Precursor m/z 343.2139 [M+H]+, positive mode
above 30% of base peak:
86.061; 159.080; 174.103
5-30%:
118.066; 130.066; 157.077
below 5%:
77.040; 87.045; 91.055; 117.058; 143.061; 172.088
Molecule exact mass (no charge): 342.2056
Neutral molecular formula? C19H26N4O2
Substructure-indicative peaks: 77.040 = phenyl
Molecular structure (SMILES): CN(C(=O)CCCNC(=O)C(C)(C)C)c1cc(-c2ccccc2)[nH]n1
Instrument: Bruker timsTOF Pro 2
CE: 60 eV
CCS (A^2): 183.5
